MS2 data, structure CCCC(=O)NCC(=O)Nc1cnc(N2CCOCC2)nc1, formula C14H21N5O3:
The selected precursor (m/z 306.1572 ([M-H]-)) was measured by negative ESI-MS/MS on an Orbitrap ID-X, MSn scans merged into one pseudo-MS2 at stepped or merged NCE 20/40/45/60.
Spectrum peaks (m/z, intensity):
# m/z (Th);Intensity [%]
67.0301;7
98.0613;3
107.0490;6
108.0442;3
121.0520;15
126.0561;11
133.0520;9
134.0598;33
135.0677;6
161.0468;4
177.0417;4
178.0734;5
179.0937;100
192.0651;6
236.1152;76
306.1571;11
